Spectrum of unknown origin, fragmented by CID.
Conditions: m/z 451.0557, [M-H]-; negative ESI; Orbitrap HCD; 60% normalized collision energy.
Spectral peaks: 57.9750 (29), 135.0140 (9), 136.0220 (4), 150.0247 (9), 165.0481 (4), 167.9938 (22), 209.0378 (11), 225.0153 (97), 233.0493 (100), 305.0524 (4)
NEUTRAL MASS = 452.0647
PRECURSOR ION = C18H19N4O4S3-
FRAGMENTS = 225.0153 C9H9N2OS2-; 209.0378 C9H9N2O2S-; 150.0247 C7H6N2S-; 135.0140 C7H5NS-; 57.9750 CNS-
FORMULA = C18H20N4O4S3
RDBE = 11
GROUPS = ester, amide, thioether, thiophene, thiazole, pyrimidine
SMILES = CCOC(=O)Cc1csc(NC(=O)CSc2nc3sc(C)c(C)c3c(=O)n2C)n1
